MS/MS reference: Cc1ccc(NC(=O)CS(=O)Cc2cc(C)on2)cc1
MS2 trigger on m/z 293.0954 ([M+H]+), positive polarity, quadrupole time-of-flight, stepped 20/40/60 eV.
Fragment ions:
m/z:91.054 | h:29 | ion:C7H7+
m/z:97.052 | h:12 | ion:C5H7NO+
m/z:105.070 | h:27
m/z:108.081 | h:14 | ion:C7H10N+
m/z:118.065 | h:13 | ion:C8H8N+
m/z:128.017 | h:8 | ion:C5H6NOS+
m/z:144.012 | h:24 | ion:C5H6NO2S+
m/z:146.061 | h:100 | ion:C9H8NO+
m/z:148.076 | h:19 | ion:C9H10NO+
m/z:149.083 | h:12 | ion:C9H11NO+
m/z:150.092 | h:17 | ion:C9H12NO+
m/z:201.103 | h:9
Collision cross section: 164.1
